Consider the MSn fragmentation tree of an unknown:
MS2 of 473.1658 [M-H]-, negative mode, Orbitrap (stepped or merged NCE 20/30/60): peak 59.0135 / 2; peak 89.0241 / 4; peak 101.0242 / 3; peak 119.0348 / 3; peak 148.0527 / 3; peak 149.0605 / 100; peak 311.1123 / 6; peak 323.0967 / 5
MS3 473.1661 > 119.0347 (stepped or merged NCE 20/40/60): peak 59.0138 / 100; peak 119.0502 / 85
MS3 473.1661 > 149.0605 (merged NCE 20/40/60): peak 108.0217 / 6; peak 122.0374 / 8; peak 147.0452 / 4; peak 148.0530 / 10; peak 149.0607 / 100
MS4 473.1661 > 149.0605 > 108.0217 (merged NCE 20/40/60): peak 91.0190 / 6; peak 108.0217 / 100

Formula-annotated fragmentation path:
C21H29O12- -(C17H22O8)-> C4H7O4-
C21H29O12- -(C12H20O10)-> C9H9O2- -(C3H5)-> C6H4O2-
Question: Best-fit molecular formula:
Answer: C21H30O12
Question: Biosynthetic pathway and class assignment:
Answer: Shikimates and Phenylpropanoids > Phenylpropanoids (C6-C3)
Question: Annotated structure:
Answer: C1(O)C(O)C(CO)OC(Oc2ccc(CC=C)cc2OC2OC(CO)C(O)C(O)C2O)C1O
Question: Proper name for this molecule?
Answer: 3,4-Dihydroxyallylbenzene 3,4-di-O-glucoside
Question: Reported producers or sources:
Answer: Piper retrofractum, Alpinia officinarum
